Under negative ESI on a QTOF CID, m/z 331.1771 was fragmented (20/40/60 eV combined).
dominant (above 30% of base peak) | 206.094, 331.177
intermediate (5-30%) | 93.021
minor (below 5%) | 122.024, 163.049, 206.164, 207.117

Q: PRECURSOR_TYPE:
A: [M-H]-
Q: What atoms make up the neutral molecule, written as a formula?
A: C17H24N4O3
Q: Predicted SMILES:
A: O=C(NC1CCCCC1)N1CCN(C(=O)c2ccc(O)nc2)CC1
